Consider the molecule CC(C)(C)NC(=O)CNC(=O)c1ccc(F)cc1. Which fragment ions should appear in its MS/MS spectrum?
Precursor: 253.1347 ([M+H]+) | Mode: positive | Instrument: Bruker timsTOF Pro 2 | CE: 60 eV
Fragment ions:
74.016|0.06; 75.023|0.21; 95.030|1.00; 123.024|0.50
Collision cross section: 160.9
